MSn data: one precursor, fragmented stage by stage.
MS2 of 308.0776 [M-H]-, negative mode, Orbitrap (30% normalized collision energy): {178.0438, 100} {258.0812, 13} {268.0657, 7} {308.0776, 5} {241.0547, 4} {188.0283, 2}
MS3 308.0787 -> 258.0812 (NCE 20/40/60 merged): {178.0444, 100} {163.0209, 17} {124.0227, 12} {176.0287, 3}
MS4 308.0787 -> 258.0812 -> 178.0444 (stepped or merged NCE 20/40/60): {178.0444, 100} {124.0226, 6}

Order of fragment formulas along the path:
C13H12F2N5S- -(CF2)-> C12H12N5S- -(C4H4N2)-> C8H8N3S-
1. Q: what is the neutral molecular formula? C13H13F2N5S
2. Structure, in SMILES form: Cc1sc2ncnc(NCc3nccn3C(F)F)c2c1C
